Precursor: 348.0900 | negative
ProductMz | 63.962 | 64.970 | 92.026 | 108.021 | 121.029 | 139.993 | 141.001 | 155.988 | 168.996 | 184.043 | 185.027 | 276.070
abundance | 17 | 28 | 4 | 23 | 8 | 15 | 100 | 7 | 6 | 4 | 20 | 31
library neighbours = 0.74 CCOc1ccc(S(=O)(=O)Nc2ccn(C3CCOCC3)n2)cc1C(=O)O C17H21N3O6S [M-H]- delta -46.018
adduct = [M-H]-
formula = C17H19NO5S
precursor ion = C17H18NO5S-
fragments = 276.070 C14H14NO3S-; 185.027 C8H9O3S-; 141.001 C6H5O2S-; 139.993 C6H4O2S-; 121.029 C7H5O2-; 108.021 C6H4O2-; 64.970 HO2S-; 63.962 O2S-
smiles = CCOc1ccc(S(=O)(=O)N(C)Cc2ccccc2)cc1C(=O)O
instrument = Orbitrap ID-X
collision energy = merged NCE 15/20/60
